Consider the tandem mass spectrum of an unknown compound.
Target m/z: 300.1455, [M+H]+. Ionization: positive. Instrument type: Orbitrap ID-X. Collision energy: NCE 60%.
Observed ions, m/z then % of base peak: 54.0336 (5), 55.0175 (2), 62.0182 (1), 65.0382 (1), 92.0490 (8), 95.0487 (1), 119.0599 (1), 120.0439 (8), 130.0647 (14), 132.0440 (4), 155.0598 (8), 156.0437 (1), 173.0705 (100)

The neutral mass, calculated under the [M+H]+ assumption, is 300.1455 - 1.0073 = 299.1382 Da.
12 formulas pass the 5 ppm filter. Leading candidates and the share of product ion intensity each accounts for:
C15H17N5O2 0.0 ppm, 99%
C7H19ClFN9O -1.0 ppm, 81%
C10H18ClN9 +2.9 ppm, 19%
C12H18FN5O3 -3.8 ppm, 29%
Given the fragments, C15H17N5O2 is the most plausible formula (0.0 ppm; RDBE 10).
Peak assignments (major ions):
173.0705 C10H9N2O+, loss of C5H9N3O
155.0598 C10H7N2+, loss of C5H11N3O2
Here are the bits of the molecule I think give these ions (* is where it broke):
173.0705 *CCc1nc2ccccc2c(=O)[nH]1
Solution: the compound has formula C15H17N5O2 and SMILES CC(O)Cc1cn(CCc2nc3ccccc3c(=O)[nH]2)nn1.
